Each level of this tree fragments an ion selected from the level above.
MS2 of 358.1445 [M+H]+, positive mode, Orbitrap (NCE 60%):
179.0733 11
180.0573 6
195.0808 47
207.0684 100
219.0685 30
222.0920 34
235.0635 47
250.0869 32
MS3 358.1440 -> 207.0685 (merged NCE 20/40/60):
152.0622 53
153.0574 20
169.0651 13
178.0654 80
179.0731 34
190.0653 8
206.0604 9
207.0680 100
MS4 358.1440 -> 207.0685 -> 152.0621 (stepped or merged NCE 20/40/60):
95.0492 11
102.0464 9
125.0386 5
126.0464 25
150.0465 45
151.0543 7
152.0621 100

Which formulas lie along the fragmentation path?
C23H20NO3+ -(C9H11O2)-> C14H9NO+ -(C2HNO)-> C12H8+
- What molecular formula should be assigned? C23H19NO3
- Proposed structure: COc1ccc(C(=C2C(=O)Nc3ccccc32)c2ccc(OC)cc2)cc1
